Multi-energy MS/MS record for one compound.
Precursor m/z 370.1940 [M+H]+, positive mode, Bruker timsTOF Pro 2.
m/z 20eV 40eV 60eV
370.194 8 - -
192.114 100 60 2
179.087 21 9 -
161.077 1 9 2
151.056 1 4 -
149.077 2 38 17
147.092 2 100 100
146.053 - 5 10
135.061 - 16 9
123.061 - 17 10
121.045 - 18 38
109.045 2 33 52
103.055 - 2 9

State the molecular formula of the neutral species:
C21H24FN3O2
What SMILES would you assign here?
O=C(NC1(c2ccc(F)cc2)CCOCC1)c1cc(N2CCCC2)ccn1
